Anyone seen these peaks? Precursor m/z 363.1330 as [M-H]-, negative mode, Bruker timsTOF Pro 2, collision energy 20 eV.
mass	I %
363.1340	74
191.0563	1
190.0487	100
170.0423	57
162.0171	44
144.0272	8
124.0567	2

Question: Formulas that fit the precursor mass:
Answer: C19H19F3N2O2 (+1.1 ppm), C17H24F3O3P (-3.4 ppm), C11H18F2N8O4 (-4.5 ppm); 94 CHNOPSFCl formulas within 10 ppm
Question: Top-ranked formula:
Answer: C19H19F3N2O2
Question: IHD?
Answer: 10
Question: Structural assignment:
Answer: CC(C(=O)NC1CCCc2ccccc21)n1cc(C(F)(F)F)ccc1=O
Question: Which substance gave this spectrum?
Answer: 2-[2-oxo-5-(trifluoromethyl)-1,2-dihydropyridin-1-yl]-N-(1,2,3,4-tetrahydronaphthalen-1-yl)propanamide
